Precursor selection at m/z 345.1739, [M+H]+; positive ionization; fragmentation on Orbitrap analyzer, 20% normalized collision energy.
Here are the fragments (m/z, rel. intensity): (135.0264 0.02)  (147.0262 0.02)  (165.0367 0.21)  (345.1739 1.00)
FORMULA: C18H24N4OS
SMILES: CCSc1ccccc1C(=O)N1CCN(c2nccn2CC)CC1
